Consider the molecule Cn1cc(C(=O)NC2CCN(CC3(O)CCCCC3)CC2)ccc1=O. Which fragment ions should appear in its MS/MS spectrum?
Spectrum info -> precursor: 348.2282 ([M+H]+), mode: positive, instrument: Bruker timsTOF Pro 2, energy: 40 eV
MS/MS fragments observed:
#	mass/charge	abundance
1	330.217	16.7
2	236.140	2.5
3	219.113	13.6
4	205.098	16.0
5	196.170	3.5
6	178.160	7.1
7	136.040	100.0
8	135.118	3.6
9	126.128	5.5
10	95.086	8.5
11	84.081	2.2
CCS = 189.4
